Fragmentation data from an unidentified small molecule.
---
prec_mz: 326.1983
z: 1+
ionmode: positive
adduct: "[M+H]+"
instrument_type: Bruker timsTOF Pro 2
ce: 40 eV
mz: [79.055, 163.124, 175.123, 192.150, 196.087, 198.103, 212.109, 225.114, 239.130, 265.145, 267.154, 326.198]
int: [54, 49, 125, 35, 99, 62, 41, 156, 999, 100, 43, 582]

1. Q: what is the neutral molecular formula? C18H23N5O
2. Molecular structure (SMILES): OCCN1CCN(c2nc(-c3ccncc3)nc3c2CCC3)CC1
3. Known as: 2-{4-[2-(pyridin-4-yl)-5H,6H,7H-cyclopenta[d]pyrimidin-4-yl]piperazin-1-yl}ethan-1-ol
